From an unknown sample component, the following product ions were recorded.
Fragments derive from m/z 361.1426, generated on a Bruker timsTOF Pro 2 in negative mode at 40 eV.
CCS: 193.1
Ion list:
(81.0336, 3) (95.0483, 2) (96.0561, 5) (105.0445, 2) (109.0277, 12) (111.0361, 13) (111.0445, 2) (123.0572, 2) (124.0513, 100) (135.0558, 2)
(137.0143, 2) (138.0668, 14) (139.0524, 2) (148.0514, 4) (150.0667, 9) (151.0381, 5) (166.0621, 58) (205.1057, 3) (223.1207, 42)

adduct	[M-H]-
formula	C16H19FN6O3
smiles	Cn1ccnc(NCC2CN(C(=O)Nc3ccncc3F)CCO2)c1=O
